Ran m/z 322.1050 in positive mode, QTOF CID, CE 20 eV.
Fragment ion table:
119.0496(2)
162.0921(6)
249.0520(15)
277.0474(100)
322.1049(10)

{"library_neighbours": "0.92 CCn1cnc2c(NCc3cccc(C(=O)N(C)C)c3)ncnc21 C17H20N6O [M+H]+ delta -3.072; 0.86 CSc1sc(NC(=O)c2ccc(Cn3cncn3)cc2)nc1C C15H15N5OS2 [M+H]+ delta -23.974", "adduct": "[M+H]+", "candidate_formulas": "C10H14F3N7S (-1.9 ppm), C8H21Cl2N5O4 (+2.1 ppm), C15H19N3OS2 (+2.4 ppm), C14H16ClN5O2 (-4.8 ppm), C7H15F4N7OS (-5.5 ppm); 63 CHNOPSFCl formulas within 10 ppm", "formula": "C15H19N3OS2", "precursor_ion": "C15H20N3OS2+", "neutral_losses": "C2H7N (dimethylamine or ethylamine) to 277.0474", "smiles": "CSc1sc(NC(=O)c2ccc(CN(C)C)cc2)nc1C"}
